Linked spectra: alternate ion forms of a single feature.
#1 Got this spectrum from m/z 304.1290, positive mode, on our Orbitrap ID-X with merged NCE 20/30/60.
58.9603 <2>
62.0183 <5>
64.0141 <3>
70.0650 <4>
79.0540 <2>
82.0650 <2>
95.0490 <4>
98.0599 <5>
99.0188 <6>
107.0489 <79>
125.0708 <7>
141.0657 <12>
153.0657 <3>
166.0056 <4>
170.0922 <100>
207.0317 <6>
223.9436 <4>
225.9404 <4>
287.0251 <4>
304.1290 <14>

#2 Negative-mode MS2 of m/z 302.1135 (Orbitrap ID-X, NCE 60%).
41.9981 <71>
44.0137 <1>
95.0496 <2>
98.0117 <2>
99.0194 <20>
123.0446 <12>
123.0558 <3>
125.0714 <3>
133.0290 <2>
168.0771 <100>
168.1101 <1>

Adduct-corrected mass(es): 303.1217 from 304.1290 as [M+H]+; 303.1208 from 302.1135 as [M-H]-.
FORMULA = C15H17N3O4
FRAGMENTS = from the [M-H]- precursor, 168.0771 C7H10N3O2-; 123.0446 C7H7O2-; 99.0194 C3H3N2O2-; 41.9981 CNO-
SMILES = C1N(C(=O)Cc2ccc(O)cc2)CCCC12NC(=O)NC2=O
